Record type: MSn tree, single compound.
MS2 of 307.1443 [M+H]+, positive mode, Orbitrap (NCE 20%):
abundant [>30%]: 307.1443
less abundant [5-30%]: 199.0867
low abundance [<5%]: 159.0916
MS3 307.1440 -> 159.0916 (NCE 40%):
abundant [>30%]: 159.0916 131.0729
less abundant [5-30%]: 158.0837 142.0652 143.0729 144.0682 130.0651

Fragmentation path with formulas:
C19H19N2O2+ -(C9H8O2)-> C10H11N2+
FORMULA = C19H18N2O2
SMILES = Cc1cccc(OCC(=O)Nc2cccc3nc(C)ccc23)c1
